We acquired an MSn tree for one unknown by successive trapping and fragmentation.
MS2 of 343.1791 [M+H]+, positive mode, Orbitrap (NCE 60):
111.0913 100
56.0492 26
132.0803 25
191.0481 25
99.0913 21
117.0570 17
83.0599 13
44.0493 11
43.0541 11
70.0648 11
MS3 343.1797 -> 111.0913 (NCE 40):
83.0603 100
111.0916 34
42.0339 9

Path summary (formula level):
C15H27N4O3S+ -(C9H16N2O3S)-> C6H11N2+
Question: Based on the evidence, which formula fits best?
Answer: C15H26N4O3S
Question: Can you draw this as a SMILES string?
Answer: C1CCN(S(=O)(=O)c2cn(CC)c(C)n2)CCN1C(=O)C(C)C
